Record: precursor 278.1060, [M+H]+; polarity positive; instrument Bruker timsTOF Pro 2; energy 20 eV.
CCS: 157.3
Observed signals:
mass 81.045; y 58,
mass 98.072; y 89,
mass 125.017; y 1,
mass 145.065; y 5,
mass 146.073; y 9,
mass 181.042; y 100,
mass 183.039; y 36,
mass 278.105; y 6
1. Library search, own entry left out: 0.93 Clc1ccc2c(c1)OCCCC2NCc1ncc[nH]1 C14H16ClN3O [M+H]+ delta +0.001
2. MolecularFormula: C14H16ClN3O
3. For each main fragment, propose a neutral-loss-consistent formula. 181.042 C10H10ClO+, 145.065 C10H9O+, 98.072 C4H8N3+, 81.045 C4H5N2+
4. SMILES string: Clc1cccc2c1OCCCC2NCc1ncc[nH]1
5. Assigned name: 9-chloro-N-[(1H-imidazol-2-yl)methyl]-2,3,4,5-tetrahydro-1-benzoxepin-5-amine
